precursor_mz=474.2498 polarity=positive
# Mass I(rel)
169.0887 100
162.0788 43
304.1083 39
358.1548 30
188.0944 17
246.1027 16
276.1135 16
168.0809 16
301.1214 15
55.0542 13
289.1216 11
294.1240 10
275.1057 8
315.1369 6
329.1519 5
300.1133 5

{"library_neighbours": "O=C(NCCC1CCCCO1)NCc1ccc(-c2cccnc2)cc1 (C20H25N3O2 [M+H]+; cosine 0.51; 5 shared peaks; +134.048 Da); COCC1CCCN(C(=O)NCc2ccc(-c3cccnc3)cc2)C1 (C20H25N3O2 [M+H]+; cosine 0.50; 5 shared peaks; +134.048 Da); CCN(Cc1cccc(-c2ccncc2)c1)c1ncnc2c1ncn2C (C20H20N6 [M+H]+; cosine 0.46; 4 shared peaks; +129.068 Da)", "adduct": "[M+H]+", "neutral_mass": "473.2427", "formula": "C27H31N5O3", "fragments": "304.1083 C18H14N3O2+, 169.0887 C12H11N+, 162.0788 C9H10N2O+", "groups": "amide; alcohol; methoxy; primary amine; benzene ring; indole; piperidine", "smiles": "COc1cc(C(=O)N2CCC(O)C(N)C2)cc2nc(-c3cc4ccccc4n3CC3CC3)n(C)c12", "instrument": "Orbitrap ID-X", "collision_energy": "NCE 60"}
